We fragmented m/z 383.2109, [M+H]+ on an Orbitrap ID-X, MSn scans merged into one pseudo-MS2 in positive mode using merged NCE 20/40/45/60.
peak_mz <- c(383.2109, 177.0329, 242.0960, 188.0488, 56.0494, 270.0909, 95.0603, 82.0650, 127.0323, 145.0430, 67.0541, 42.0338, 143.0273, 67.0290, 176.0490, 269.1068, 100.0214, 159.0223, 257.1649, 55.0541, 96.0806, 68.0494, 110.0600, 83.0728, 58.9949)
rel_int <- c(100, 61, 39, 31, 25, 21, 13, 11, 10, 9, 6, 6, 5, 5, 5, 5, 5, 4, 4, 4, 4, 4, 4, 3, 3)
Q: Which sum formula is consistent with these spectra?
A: C18H30N4O3S
Q: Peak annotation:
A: 242.0960 C10H16N3O2S+; 188.0488 C6H10N3O2S+; 56.0494 C3H6N+
Q: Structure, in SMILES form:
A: CCn1cnc(S(=O)(=O)N2CCC(C(=O)NC3CCCCCC3)CC2)c1
